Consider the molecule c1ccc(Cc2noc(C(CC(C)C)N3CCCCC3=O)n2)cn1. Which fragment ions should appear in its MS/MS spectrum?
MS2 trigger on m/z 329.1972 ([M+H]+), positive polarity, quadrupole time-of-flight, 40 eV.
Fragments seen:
<69.070, 2>; <82.065, 5>; <84.081, 58>; <92.050, 2>; <98.097, 15>; <100.076, 26>; <112.076, 100>; <119.061, 8>; <126.092, 19>; <138.129, 3>; <140.144, 5>; <149.060, 2>; <168.139, 46>
